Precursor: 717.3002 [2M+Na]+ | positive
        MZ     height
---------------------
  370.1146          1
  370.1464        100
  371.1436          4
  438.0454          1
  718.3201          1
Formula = C17H19F2N5O
Rdbe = 10
Instrument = Bruker timsTOF Pro 2
Collision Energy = 20 eV
Ccs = 248.3
